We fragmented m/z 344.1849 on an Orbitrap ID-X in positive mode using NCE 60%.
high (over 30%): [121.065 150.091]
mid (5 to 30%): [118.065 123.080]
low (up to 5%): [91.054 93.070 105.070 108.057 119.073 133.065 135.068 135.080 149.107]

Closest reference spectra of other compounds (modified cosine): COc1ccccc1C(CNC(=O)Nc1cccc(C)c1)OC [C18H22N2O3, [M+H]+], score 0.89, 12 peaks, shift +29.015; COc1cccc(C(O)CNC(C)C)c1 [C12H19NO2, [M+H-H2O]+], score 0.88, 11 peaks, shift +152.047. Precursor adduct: [M+H]+. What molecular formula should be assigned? C20H25NO4. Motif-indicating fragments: 121.065 = methoxybenzyl; 91.054 = benzyl/tropylium. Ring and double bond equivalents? 9. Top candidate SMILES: COc1ccc(CCC(=O)NCC(OC)c2cccc(OC)c2)cc1.
